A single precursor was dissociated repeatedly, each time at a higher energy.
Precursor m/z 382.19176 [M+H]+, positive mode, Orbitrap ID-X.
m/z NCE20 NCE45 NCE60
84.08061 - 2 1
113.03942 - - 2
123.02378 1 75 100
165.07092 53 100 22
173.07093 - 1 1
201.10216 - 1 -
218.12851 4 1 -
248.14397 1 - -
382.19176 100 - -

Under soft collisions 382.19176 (C22H25FN3O2+) leads; under hard collisions 123.02378 (C7H4FO+) leads.
Main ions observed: 165.07092 C10H10FO+, 123.02378 C7H4FO+. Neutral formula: C22H24FN3O2. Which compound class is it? Organooxygen compounds / Carbonyl compounds. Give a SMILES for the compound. O=C(CCCN1CCC(n2c(=O)[nH]c3ccccc32)CC1)c1ccc(F)cc1. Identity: Benperidol.
